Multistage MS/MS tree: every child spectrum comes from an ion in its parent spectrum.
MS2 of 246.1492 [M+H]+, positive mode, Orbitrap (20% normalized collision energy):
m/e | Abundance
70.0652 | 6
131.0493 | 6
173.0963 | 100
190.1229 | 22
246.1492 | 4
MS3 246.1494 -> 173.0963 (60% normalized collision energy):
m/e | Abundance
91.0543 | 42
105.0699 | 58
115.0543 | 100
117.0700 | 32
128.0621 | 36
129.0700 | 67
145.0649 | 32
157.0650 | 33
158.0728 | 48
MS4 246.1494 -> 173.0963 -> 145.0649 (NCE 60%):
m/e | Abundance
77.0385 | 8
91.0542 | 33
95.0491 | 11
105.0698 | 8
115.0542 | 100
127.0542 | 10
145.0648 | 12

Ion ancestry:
C15H20NO2+ -(C3H7NO)-> C12H13O+ -(C2H4)-> C10H9O+
Q: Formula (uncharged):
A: C15H19NO2
Q: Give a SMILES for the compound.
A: CCC(=O)NCC1CC1c1cccc2c1CCO2
Q: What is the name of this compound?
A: Tasimelteon
